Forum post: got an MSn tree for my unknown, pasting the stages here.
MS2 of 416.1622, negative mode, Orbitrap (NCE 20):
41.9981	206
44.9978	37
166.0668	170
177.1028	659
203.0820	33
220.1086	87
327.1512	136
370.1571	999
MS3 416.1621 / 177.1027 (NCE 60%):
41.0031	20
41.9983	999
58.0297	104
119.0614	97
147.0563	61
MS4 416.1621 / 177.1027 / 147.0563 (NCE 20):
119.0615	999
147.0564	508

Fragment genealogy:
C21H23FN3O5-, minus C11H10FNO4 gives C10H13N2O-, minus C2H6 gives C8H7N2O-
- Precursor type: [M+HCOO]-
- What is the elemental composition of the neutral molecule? C20H22FN3O3
- SMILES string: CC(=O)Nc1c(C)cc(NC(=O)NC2COc3ccc(F)cc3C2)cc1C
- Identified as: N-(4-{[(6-fluoro-3,4-dihydro-2H-1-benzopyran-3-yl)carbamoyl]amino}-2,6-dimethylphenyl)acetamide
